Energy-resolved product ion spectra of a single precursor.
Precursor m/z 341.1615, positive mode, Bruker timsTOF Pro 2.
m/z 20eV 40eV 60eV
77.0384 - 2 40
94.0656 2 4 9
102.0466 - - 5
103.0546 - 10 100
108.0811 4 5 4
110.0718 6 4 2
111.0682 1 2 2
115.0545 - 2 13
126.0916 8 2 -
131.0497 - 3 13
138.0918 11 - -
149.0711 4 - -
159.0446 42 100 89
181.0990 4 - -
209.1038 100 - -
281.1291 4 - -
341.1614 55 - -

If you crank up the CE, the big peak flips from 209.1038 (C9H13N4O2+) to 103.0546 (C8H7+).
What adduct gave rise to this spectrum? [M+H]+
Which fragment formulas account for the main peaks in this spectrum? 209.1038 C9H13N4O2+, 159.0446 C10H7O2+, 131.0497 C9H7O+, 115.0545 C9H7+, 103.0546 C8H7+, 77.0384 C6H5+
Formula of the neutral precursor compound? C18H20N4O3
Candidate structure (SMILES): COC1CN(C(=O)c2oc3ccccc3c2C)CC1c1cn(C)nn1
